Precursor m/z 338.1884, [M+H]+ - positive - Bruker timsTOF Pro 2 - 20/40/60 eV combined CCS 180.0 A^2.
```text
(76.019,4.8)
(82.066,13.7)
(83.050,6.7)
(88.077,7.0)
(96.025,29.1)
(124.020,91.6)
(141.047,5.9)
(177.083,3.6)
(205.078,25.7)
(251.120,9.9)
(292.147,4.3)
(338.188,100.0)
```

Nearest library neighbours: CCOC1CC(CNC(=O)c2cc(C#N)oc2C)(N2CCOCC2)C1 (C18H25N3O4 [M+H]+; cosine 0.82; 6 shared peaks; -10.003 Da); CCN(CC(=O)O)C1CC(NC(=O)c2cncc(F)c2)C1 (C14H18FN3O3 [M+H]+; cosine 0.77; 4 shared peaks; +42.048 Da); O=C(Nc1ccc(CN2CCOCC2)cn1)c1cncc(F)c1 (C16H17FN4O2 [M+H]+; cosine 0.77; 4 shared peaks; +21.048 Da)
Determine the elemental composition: C17H24FN3O3
Ion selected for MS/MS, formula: C17H25FN3O3+
Fragmentation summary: 251.120 C13H16FN2O2+, 205.078 C11H10FN2O+, 124.020 C6H3FNO+, 96.025 C5H3FN+, 82.066 C5H8N+
Neutral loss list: C4H9NO (morpholine) to 251.120
What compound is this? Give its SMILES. CCOC1CC(CNC(=O)c2ccncc2F)(N2CCOCC2)C1
